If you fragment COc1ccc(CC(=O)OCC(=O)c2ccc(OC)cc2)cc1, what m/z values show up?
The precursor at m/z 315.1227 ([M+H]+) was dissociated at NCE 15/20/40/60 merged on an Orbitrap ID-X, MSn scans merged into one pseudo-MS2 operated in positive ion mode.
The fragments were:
+++ (> 30 %) | 78.0463 121.0646 149.0596 167.0702
++ (5–30 %) | 51.0229 52.0307 65.0385 77.0385 91.0541 95.0490 109.0647
+ (≤ 5 %) | 106.0413 315.1200
